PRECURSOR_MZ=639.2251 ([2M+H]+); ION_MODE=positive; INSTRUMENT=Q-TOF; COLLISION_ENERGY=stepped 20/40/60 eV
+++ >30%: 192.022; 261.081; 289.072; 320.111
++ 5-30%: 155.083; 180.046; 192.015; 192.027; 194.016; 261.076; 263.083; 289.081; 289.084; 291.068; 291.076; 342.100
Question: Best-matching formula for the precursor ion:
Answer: C32H37Cl2N6O4+
Question: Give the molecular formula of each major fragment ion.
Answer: 192.022 C10H7ClNO+; 180.046 C12H6NO+; 155.083 C7H11N2O2+
Question: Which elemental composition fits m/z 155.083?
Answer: C7H11N2O2+
Question: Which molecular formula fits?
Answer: C16H18ClN3O2
Question: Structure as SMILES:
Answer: CNC(=O)C1CCCN1C(=O)c1[nH]c2ccc(C)cc2c1Cl
